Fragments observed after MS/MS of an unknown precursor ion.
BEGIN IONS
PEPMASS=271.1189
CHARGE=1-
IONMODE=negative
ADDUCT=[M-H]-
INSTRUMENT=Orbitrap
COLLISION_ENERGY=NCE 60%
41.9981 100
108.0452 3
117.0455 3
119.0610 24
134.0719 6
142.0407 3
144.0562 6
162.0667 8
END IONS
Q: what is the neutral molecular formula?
C14H16N4O2
SMILES:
[nH]1ncc2c1C(C(=O)NOCc1cccnc1)CCC2
